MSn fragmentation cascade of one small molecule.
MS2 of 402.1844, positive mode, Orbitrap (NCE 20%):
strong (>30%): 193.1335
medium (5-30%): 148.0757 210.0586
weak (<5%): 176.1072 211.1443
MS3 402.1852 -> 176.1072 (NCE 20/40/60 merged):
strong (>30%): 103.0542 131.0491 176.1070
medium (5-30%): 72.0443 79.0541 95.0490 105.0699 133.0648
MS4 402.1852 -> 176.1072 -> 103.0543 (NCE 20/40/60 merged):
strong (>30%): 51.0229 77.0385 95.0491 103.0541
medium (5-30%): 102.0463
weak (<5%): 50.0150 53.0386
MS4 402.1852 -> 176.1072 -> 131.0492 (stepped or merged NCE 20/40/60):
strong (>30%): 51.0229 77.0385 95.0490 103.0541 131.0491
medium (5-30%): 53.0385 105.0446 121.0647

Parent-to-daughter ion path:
C21H28N3O3S+ -(C10H14N2O2S)-> C11H14NO+ -(C3H7NO)-> C8H7+
C21H28N3O3S+ -(C10H14N2O2S)-> C11H14NO+ -(C2H7N)-> C9H7O+
1. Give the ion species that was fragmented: [M+H]+
2. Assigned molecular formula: C21H27N3O3S
3. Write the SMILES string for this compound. CN(C)C(=O)c1cccc(CCNC2CCCc3ccc(S(N)(=O)=O)cc32)c1
